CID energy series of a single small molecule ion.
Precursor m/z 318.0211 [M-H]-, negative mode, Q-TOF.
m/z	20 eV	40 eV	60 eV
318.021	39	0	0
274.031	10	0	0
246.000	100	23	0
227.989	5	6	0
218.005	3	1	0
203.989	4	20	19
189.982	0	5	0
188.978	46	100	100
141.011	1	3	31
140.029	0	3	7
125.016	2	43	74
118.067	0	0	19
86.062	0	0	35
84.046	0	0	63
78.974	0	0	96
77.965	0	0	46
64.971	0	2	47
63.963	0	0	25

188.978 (C7H6ClO2S-) becomes the base peak at high energy, while 246.000 (C9H9ClNO3S-) holds that role at low energy.
Fragments: 246.000 C9H9ClNO3S-; 203.989 C7H7ClNO2S-; 188.978 C7H6ClO2S-; 141.011 C7H6ClO-; 125.016 C7H6Cl-; 86.062 C4H8NO-; 84.046 C4H6NO-; 78.974 HNO2S-
Formula: C12H14ClNO5S
Smiles: c1(S(=O)(=O)N2CCC2CO)cc(C(=O)O)cc(Cl)c1C
